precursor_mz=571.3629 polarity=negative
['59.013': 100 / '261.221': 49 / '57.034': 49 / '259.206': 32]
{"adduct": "[M-H]-", "candidate_formulas": "C33H47F3N4O (0.0 ppm), C27H57FN2O5S2 (+1.5 ppm), C34H52O7 (-2.0 ppm); 89 CHNOPSFCl formulas within 5 ppm", "formula": "C34H52O7", "class": "Lipids and lipid-like molecules > Prenol lipids > Triterpenoids", "np_class": "Terpenoids > Triterpenoids", "smiles": "C=C(CCC(C)C1CCC2(C)C3=C(CC(O)C12C)C1(C)CCC(OC(=O)CC(=O)O)C(C)(C)C1CC3)C(C)C(=O)O", "reported_from": "Piptoporus betulinus", "instrument": "Orbitrap ID-X", "collision_energy": "60% (normalized)"}
